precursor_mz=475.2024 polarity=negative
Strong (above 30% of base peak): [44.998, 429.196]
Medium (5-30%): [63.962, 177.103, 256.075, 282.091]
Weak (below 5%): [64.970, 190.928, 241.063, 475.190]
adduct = [M+HCOO]-
candidate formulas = C30H26N2O (-0.7 ppm), C22H30N4O3S (+0.8 ppm), C19H37ClFO5P (-2.1 ppm), C22H33ClF2N2S (+4.9 ppm), C20H27FN8S (-5.0 ppm); 69 CHNOPSFCl formulas within 5 ppm
formula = C22H30N4O3S
fragments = 429.196 C22H29N4O3S-, 256.075 C10H14N3O3S-, 63.962 O2S-
groups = lactam, tertiary amine, sulfonamide, benzene ring, piperidine
name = N-(1-BENZYLPIPERIDIN-4-YL)-2-ETHYL-1-OXO-1H,2H,3H,4H,5H-PYRROLO[1,2-A][1,4]DIAZEPINE-8-SULFONAMIDE
smiles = c1c(S(=O)(=O)NC2CCN(Cc3ccccc3)CC2)cc2n1CCCN(CC)C2=O
instrument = Orbitrap ID-X
collision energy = NCE 15/20/60 merged
